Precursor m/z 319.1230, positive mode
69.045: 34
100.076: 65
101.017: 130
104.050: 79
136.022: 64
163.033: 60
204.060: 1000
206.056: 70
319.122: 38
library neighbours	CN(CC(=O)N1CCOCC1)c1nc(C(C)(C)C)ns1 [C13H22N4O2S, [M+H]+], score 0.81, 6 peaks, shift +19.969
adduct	[M+H]+
neutral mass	318.1150
candidate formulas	C15H18N4O2S (+2.1 ppm), C12H16F6N2O (-3.0 ppm), C12H24F2O3S2 (+7.0 ppm); 59 CHNOPSFCl formulas within 10 ppm
formula	C15H18N4O2S
smiles	CN(CC(=O)N1CCOCC1)c1nc(-c2ccccc2)ns1
instrument	Bruker timsTOF Pro 2
collision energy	40 eV
ccs	174.3
